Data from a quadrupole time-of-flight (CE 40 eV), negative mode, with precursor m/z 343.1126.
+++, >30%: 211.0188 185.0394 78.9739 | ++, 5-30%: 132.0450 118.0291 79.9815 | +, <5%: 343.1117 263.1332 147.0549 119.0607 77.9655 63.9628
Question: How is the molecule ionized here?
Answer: [M-H]-
Question: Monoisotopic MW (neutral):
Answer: 344.1195
Question: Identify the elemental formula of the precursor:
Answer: C18H19N2O3S-
Question: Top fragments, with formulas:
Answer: 132.0450 C8H6NO-, 118.0291 C7H4NO-, 79.9815 H2NO2S-, 78.9739 HNO2S-
Question: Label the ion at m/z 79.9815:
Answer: H2NO2S-
Question: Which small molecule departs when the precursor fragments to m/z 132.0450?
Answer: C10H13NO2S
Question: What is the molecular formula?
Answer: C18H20N2O3S
Question: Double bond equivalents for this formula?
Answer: 10
Question: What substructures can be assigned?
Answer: amide, sulfonamide, benzene ring
Question: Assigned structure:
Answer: C(c1cccc(NC(=O)C2CCCc3ccccc32)c1)S(N)(=O)=O
